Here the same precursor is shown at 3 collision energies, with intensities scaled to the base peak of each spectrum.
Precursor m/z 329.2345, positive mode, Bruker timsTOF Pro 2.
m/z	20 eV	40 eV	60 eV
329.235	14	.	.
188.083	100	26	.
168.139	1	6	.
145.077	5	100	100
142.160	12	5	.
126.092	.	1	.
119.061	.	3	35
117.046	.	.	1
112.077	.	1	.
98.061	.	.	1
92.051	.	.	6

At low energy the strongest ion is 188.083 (C10H10N3O+), but at high energy 145.077 (C9H9N2+) outgrows it.
- Fragmented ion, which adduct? [M+H]+
- Product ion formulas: 188.083 C10H10N3O+; 145.077 C9H9N2+; 142.160 C9H20N+; 119.061 C7H7N2+
- Formula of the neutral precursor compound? C19H28N4O
- Elucidated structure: c1(CNC(=O)N2CCCC2CC(C)(C)C)cn2cc(C)ccc2n1
